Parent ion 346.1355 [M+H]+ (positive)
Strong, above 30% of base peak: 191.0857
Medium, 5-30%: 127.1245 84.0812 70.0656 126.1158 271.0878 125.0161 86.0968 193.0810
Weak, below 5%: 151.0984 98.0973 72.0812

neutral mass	345.1278
formula	C15H24ClN3O2S
precursor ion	C15H25ClN3O2S+
groups	tertiary amine, sulfonamide, benzene ring, aryl chloride
smiles	CCN1CCCN(S(=O)(=O)N(C)Cc2ccc(Cl)cc2)CC1
instrument	Bruker timsTOF Pro 2
collision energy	40 eV
ccs	175.9
